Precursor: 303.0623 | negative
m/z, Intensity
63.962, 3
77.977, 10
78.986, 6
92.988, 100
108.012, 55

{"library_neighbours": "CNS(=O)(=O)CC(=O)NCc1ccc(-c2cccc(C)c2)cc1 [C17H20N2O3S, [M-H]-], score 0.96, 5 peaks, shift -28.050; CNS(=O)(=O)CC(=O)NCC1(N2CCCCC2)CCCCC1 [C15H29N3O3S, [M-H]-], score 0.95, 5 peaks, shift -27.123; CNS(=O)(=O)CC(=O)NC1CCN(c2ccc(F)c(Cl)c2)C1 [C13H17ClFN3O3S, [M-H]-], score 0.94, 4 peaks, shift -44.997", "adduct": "[M-H]-", "neutral_mass": "304.0693", "formula": "C12H14F2N2O3S", "fragments": "108.012 C2H6NO2S-, 92.988 CH3NO2S-, 78.986 CH3O2S-, 77.977 CH2O2S-, 63.962 O2S-", "smiles": "CNS(=O)(=O)CC(=O)NC1CC1c1cccc(F)c1F", "name": "N-[2-(2,3-difluorophenyl)cyclopropyl]-2-(methylsulfamoyl)acetamide", "instrument": "Bruker timsTOF Pro 2", "collision_energy": "60 eV", "ccs": "175.2"}
